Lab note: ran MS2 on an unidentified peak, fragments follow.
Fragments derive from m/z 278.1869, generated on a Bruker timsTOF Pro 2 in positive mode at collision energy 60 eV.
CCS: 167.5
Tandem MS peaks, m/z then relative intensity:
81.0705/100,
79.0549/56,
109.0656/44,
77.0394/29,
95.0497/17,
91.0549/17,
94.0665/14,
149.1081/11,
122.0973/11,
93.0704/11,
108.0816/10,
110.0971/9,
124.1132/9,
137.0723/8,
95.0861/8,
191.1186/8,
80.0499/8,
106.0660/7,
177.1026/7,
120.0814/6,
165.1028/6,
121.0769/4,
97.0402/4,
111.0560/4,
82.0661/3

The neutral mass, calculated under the [M+H]+ assumption, is 278.1869 - 1.0073 = 277.1796 Da.
Accurate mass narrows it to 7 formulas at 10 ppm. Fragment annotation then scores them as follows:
C8H23N9S -0.3 ppm, 58%
C15H23N3O2 +2.2 ppm, 100%
C8H20FN9O +7.7 ppm, 83%
Formula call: C15H23N3O2 | +2.2 ppm | RDBE 6
Annotated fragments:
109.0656 C7H9O+, loss of C8H15N3O
95.0497 C6H7O+, loss of C9H17N3O
91.0549 C7H7+, loss of C8H17N3O2
81.0705 C6H9+, loss of C9H15N3O2
79.0549 C6H7+, loss of C9H17N3O2
Result: rac-3-[(3aR,6aR)-3a-(5-cyclopropyl-1,3,4-oxadiazol-2-yl)-octahydrocyclopenta[c]pyrrol-2-yl]propan-1-ol | C15H23N3O2 | OCCCN1CC2CCCC2(c2nnc(C3CC3)o2)C1
